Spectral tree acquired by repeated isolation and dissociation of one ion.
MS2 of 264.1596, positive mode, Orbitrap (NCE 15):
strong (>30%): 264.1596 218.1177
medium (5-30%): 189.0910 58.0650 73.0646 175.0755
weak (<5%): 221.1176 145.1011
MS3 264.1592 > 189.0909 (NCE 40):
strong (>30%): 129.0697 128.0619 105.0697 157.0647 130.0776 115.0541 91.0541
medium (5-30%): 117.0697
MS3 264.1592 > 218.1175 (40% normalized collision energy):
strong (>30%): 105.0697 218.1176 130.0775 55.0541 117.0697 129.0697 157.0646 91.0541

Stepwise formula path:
C15H22NO3+ -(C3H9NO)-> C12H13O2+
C15H22NO3+ -(C2H6O)-> C13H16NO2+
Adduct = [M+H]+
Formula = C15H21NO3
Smiles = CCOC1CCNC(c2ccc(C(=O)OC)cc2)C1
